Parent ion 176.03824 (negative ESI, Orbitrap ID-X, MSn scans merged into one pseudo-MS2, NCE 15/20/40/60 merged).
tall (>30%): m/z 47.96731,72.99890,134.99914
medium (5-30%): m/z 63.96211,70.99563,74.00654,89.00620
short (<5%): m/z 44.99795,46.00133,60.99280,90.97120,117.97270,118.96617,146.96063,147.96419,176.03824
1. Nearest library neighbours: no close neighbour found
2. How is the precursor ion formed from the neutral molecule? [M-H]-
3. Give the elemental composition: C6H11NO3S
4. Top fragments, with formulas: 134.99914 C3H5NO3S-; 89.00620 C3H5OS-; 74.00654 C2H4NS-; 72.99890 C2H3NS-; 47.96731 OS-
5. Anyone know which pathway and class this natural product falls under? Amino acids and Peptides; Small peptides; Aminoacids
6. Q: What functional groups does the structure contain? carboxylic acid, primary amine
7. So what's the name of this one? Alliin
8. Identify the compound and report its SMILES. C=CC[S+]([O-])CC(N)C(=O)O
9. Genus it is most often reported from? Allium
